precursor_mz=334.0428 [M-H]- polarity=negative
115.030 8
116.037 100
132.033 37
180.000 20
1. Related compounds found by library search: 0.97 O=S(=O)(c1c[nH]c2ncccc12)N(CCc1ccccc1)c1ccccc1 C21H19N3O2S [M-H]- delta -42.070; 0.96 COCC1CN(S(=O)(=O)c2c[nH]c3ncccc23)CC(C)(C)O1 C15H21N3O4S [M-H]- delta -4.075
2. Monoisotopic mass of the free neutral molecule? 335.0495
3. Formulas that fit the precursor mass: C15H11ClF5N (+0.2 ppm), C10H11F2N5O4S (+0.3 ppm), C15H14ClN3O2S (+1.6 ppm), C20H11ClFNO (-3.7 ppm), C11H10N7O4P (-9.3 ppm); 94 CHNOPSFCl formulas within 10 ppm
4. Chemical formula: C15H14ClN3O2S
5. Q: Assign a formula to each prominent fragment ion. 116.037 C7H4N2-; 115.030 C7H3N2-
6. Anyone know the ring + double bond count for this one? 10
7. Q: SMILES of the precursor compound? C(C)N(c1ccccc1Cl)S(=O)(=O)c1c[nH]c2ncccc12
8. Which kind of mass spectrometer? Bruker timsTOF Pro 2
9. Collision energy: 40 eV
10. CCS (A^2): 168.1
